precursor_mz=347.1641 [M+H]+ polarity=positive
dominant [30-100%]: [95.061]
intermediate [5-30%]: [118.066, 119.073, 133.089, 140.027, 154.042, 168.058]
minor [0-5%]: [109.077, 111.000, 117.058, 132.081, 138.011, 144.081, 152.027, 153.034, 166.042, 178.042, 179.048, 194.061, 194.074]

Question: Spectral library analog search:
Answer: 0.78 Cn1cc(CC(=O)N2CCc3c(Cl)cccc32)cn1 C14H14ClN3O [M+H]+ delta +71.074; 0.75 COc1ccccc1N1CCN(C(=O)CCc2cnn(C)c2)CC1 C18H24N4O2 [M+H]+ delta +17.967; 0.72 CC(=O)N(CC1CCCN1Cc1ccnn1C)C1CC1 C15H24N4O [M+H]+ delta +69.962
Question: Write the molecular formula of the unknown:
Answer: C18H23ClN4O
Question: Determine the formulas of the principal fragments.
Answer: 168.058 C9H11ClN+; 118.066 C8H8N+; 95.061 C5H7N2+
Question: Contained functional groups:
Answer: amide, aniline nitrogen, benzene ring, piperazine, pyrazole, aryl chloride
Question: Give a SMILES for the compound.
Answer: c1ccc(Cl)cc1N1CCN(C(=O)CCc2cnn(C)c2)C(C)C1
Question: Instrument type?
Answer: Bruker timsTOF Pro 2
Question: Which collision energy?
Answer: 60 eV
Question: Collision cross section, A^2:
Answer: 173.2
